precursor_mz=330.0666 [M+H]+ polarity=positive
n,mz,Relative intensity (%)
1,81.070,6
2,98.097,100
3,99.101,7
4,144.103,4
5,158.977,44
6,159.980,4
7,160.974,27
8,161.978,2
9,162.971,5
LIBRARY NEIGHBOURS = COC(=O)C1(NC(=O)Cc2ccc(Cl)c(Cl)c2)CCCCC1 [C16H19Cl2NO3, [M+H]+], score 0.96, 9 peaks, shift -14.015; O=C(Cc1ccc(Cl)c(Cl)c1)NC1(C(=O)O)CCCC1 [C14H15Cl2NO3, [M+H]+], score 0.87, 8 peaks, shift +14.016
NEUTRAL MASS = 329.0585
CANDIDATE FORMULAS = C15H17Cl2NO3 (+2.4 ppm), C9H17FN3O5PS (-5.3 ppm), C8H14Cl2FN7O2 (+7.0 ppm), C9H11F4N5O2S (+7.2 ppm), C11H21ClNO4PS (-7.4 ppm); 82 CHNOPSFCl formulas within 10 ppm
FORMULA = C15H17Cl2NO3
SMILES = c1(Cl)cccc(Cl)c1CC(=O)NC1(C(=O)O)CCCCC1
INSTRUMENT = Bruker timsTOF Pro 2
COLLISION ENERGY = 40 eV
CCS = 163.9
